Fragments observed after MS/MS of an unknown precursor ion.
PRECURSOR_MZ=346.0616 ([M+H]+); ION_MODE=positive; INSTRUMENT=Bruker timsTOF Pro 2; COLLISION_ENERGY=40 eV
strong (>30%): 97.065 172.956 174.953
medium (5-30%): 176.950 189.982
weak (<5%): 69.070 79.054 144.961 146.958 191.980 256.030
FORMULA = C15H17Cl2NO4
SMILES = COC(=O)C1(CNC(=O)c2cc(Cl)ccc2Cl)CCOCC1
